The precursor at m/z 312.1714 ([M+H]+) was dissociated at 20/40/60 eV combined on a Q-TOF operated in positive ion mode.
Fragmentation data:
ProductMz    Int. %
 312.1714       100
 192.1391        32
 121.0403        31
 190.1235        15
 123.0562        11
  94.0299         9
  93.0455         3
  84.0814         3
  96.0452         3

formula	C18H21N3O2
groups	amide; methoxy; benzene ring; piperidine; pyrimidine
smiles	C(=O)(c1cncnc1C)N1CCC(c2cccc(OC)c2)CC1
